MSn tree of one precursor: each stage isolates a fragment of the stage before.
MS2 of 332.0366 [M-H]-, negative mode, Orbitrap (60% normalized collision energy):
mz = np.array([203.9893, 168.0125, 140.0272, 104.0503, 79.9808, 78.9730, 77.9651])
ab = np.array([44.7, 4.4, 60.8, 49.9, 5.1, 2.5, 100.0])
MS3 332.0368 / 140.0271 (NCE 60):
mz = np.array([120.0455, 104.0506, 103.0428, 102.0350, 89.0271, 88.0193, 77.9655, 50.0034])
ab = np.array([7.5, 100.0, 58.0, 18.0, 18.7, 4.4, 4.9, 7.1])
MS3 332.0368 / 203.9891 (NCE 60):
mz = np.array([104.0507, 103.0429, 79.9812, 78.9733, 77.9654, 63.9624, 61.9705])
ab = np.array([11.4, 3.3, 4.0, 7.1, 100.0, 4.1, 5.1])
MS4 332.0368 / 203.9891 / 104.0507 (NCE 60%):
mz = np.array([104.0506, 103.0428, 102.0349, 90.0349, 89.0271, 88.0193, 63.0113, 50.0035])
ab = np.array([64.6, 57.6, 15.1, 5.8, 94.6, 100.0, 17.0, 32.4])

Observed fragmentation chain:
C13H15ClNO5S-, minus C6H8O3 gives C7H7ClNO2S-
Based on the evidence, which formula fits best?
C13H16ClNO5S
Enter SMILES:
Cc1ccc(Cl)c(S(=O)(=O)NC2(CC(=O)O)CCOC2)c1
